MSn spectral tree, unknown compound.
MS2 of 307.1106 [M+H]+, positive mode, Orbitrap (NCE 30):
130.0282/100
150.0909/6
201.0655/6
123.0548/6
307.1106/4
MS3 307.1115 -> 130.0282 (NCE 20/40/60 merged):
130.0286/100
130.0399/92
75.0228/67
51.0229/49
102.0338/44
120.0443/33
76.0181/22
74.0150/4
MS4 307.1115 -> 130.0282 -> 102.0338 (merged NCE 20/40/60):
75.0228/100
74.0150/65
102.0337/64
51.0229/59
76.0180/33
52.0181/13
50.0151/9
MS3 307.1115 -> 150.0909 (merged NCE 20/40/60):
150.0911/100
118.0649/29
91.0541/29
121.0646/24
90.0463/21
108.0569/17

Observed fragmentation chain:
C15H19N2O3S+ -(C7H15NO2S)-> C8H4NO+ -(CO)-> C7H4N+
FORMULA	C15H18N2O3S
SMILES	CC(C)CS(=O)(=O)C1CN(C(=O)c2ccc(C#N)cc2)C1
